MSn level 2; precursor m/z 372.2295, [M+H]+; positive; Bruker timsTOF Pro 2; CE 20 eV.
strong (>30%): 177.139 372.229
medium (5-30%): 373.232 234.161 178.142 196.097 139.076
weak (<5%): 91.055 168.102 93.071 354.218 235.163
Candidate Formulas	C14H29N9OS (+1.7 ppm), C21H29N3O3 (+3.6 ppm), C18H33ClF3NO (+5.2 ppm), C15H34FN3O4S (-8.6 ppm), C13H28F3N7O2 (-9.3 ppm); 41 CHNOPSFCl formulas within 10 ppm
Formula	C21H29N3O3
Fragments	234.161 C13H20N3O+; 196.097 C10H14NO3+; 177.139 C11H17N2+; 139.076 C8H11O2+
Groups	amide; tertiary amine; benzene ring; piperazine
Smiles	O=C(NCC(=O)N1CCN(Cc2ccccc2)CC1)C1CC12CCOCC2
